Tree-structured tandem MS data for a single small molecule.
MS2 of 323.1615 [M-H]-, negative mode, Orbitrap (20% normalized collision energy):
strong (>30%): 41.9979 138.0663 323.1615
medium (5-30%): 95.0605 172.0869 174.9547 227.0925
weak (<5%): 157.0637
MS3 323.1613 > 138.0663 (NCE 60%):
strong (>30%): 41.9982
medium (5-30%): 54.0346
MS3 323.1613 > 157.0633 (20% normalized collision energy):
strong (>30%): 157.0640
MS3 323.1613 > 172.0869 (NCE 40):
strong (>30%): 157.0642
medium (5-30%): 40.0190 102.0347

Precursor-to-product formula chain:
C17H19N6O- -(C11H11N3)-> C6H8N3O-
C17H19N6O- -(C8H12N3O)-> C9H7N3-
C17H19N6O- -(C7H9N3O)-> C10H10N3-
Formula: C17H20N6O
Smiles: Cc1cc(C(=O)NCCc2nnc(-c3ccccc3)n2C)n(C)n1
